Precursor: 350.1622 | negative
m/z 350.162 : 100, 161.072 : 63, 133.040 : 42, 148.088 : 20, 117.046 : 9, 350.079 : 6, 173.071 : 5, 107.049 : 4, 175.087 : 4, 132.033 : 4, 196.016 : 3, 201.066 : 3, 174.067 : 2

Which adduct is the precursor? [M-H]-
Suggest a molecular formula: C19H21N5O2
Parent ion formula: C19H20N5O2-
Enter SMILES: CCn1c(=O)n(CC(=O)Nc2cnc(CC3CC3)nc2)c2ccccc21
Instrument: Orbitrap ID-X
CE: stepped or merged NCE 20/45/60
